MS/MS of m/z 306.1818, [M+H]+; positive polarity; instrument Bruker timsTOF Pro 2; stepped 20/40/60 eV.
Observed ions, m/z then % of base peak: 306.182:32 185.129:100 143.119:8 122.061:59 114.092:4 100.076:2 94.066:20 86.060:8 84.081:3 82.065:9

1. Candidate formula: C16H23N3O3
2. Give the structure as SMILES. CC(=O)N1CCOC2CCN(Cc3nc(C)ccc3O)CC21
